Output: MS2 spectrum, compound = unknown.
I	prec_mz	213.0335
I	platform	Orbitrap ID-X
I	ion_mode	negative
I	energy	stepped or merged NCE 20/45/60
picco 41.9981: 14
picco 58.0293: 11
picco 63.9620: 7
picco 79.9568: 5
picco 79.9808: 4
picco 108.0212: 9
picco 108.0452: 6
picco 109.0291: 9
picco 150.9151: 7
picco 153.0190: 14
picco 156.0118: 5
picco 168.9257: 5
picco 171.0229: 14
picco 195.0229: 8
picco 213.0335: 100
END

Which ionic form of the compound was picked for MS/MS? [M-H]-
Which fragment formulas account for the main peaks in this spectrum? 195.0229 C8H7N2O2S-, 171.0229 C6H7N2O2S-, 63.9620 O2S-, 58.0293 C2H4NO-, 41.9981 CNO-
Write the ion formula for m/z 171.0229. C6H7N2O2S-
So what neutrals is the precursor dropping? H2O (water) to 195.0229, C2H2O (ketene) to 171.0229
Neutral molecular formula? C8H10N2O3S
Structure, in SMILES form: CC(=O)NS(=O)(=O)c1ccc(N)cc1
Proposed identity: sulfacetamide
